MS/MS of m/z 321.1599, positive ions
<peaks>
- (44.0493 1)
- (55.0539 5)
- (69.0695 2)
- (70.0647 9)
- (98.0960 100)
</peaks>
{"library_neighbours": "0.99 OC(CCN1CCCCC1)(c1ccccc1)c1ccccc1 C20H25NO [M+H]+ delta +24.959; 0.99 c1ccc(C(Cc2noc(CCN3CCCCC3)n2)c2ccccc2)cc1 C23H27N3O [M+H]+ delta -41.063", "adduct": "[M+H]+", "neutral_mass": "320.1525", "candidate_formulas": "C20H20N2O2 (+0.5 ppm), C13H25F4O2P (-0.6 ppm), C14H26Cl2N4 (-2.6 ppm), C18H25O3P (-4.7 ppm); 18 CHNOPSFCl formulas within 5 ppm", "formula": "C20H20N2O2", "precursor_ion": "C20H21N2O2+", "fragments": "98.0960 C6H12N+; 70.0647 C4H8N+; 55.0539 C4H7+", "rdbe": "12", "smiles": "O=C(CN1CCCCC1)Nc1cccc2c1C(=O)c1ccccc1-2", "instrument": "Orbitrap ID-X", "collision_energy": "NCE 60"}
